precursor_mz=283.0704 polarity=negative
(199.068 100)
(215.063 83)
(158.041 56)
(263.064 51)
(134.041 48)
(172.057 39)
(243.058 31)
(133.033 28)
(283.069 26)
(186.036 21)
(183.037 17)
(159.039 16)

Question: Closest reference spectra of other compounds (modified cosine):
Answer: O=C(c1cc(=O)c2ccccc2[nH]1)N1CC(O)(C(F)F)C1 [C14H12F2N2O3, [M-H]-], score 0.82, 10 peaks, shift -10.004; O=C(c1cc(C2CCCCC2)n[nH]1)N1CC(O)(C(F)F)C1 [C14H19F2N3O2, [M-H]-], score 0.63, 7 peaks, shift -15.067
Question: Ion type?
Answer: [M-H]-
Question: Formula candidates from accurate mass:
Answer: C13H11F3N2O2 (+1.5 ppm), C11H22ClO2PS (+3.6 ppm), C15H18ClFS (-8.8 ppm); 39 CHNOPSFCl formulas within 10 ppm
Question: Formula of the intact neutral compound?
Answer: C13H11F3N2O2
Question: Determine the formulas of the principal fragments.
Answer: 263.064 C13H9F2N2O2-, 243.058 C13H8FN2O2-, 215.063 C12H8FN2O-, 199.068 C12H8FN2-, 186.036 C11H5FNO-, 134.041 C8H5FN-, 133.033 C8H4FN-
Question: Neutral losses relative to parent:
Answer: FH (hydrogen fluoride) to 263.064
Question: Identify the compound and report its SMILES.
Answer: C1(O)(C(F)F)CN(C(=O)c2cc3cc(F)ccc3[nH]2)C1
Question: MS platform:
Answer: Bruker timsTOF Pro 2
Question: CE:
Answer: 20/40/60 eV combined
Question: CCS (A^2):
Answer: 154.9
